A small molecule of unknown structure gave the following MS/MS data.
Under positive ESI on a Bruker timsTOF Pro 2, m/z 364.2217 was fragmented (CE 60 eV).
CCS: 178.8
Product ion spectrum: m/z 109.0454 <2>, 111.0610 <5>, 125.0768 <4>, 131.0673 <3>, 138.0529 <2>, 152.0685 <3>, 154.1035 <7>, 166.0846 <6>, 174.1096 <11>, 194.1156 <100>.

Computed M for [M+H]+: 364.2217 - 1.0073 = 363.2144
Mass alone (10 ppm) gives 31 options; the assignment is C17H28F3N3O2, error +2.9 ppm, RDBE 4.
Product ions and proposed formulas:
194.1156 C9H15F3N+, loss of C8H14N2O2
174.1096 C9H14F2N+, loss of C8H15FN2O2
166.0846 C7H11F3N+, loss of C10H18N2O2
152.0685 C6H9F3N+, loss of C11H20N2O2
111.0610 C7H8F+, loss of C10H21F2N3O2
Fragment-to-structure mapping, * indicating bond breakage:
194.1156 *CN1CCC(C(F)(F)F)C(C)(C)C1
The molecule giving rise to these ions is CC(=O)N1CCC(NC(=O)CN2CCC(C(F)(F)F)C(C)(C)C2)CC1 (C17H28F3N3O2).
